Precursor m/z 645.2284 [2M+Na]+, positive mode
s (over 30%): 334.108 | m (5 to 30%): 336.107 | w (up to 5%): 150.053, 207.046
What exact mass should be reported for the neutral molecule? 311.1191. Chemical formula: C15H21NO4S. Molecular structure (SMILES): Cc1cc(C)c(S(=O)(=O)N(CCC(=O)O)C2CC2)c(C)c1. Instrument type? Bruker timsTOF Pro 2. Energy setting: 20/40/60 eV combined. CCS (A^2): 243.5.
